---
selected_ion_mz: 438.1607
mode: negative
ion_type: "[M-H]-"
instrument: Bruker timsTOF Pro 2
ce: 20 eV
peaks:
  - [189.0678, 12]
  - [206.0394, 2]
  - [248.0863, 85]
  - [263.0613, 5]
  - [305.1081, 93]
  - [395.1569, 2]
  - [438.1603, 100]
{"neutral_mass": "439.1678", "formula": "C22H25N5O3S", "groups": "amide, imide, methoxy, urea, thioether, benzene ring", "name": "1-benzyl-3-(2-{[5-(4-methoxyphenyl)-4-(propan-2-yl)-4H-1,2,4-triazol-3-yl]sulfanyl}acetyl)urea", "smiles": "COc1ccc(-c2nnc(SCC(=O)NC(=O)NCc3ccccc3)n2C(C)C)cc1"}
